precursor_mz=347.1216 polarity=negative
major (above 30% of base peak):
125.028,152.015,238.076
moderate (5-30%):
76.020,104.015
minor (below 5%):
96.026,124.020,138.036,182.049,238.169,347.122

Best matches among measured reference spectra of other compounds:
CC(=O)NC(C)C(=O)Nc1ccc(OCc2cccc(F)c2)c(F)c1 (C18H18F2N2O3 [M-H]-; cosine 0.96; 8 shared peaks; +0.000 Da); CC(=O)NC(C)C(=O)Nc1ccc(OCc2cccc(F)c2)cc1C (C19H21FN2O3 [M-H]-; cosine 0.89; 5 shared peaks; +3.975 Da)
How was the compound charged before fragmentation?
[M-H]-
Elemental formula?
C18H18F2N2O3
Fragmentation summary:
238.076 C11H11FN2O3-, 152.015 C7H3FNO2-, 125.028 C6H4FNO-, 124.020 C6H3FNO-
Structure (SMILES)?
CCC(=O)NCC(=O)Nc1ccc(OCc2cccc(F)c2)c(F)c1
Instrument:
Bruker timsTOF Pro 2
Energy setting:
stepped 20/40/60 eV
CCS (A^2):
191.3
